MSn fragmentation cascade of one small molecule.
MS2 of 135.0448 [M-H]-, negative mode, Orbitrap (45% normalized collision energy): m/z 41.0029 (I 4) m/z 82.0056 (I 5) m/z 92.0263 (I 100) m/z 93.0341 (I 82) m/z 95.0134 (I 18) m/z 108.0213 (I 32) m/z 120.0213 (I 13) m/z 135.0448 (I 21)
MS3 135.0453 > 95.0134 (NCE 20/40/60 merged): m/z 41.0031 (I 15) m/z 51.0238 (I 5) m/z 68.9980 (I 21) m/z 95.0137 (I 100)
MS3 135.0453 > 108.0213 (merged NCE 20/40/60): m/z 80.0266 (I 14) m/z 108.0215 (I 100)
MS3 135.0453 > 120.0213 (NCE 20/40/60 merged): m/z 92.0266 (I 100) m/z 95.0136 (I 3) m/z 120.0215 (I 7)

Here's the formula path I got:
C8H7O2- -(C3H4)-> C5H3O2-
C8H7O2- -(C2H3)-> C6H4O2-
C8H7O2- -(CH3)-> C7H4O2-
1. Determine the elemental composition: C8H8O2
2. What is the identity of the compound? 4'-Hydroxyacetophenone
3. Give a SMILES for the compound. CC(=O)c1ccc(O)cc1
